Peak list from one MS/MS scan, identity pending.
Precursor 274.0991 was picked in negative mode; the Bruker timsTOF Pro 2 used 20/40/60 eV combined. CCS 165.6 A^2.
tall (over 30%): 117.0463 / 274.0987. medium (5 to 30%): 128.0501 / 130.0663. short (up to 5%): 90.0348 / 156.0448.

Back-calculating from [M-H]-, 274.0991 + 1.0073 yields a neutral mass of 275.1064 Da.
Of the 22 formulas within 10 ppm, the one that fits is C17H13N3O (+1.9 ppm, RDBE 13).
Fragment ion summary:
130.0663 C9H8N-, loss of C8H4N2O
128.0501 C9H6N-, loss of C8H6N2O
117.0463 C7H5N2-, loss of C10H7NO
Fragments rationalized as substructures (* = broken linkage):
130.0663 *Cc1c[nH]c2ccccc12
128.0501 *Cc1c[nH]c2ccccc12
117.0463 *Nc1ccc(C#N)cc1
In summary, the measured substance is N#Cc1ccc(NC(=O)Cc2c[nH]c3ccccc23)cc1, of composition C17H13N3O.
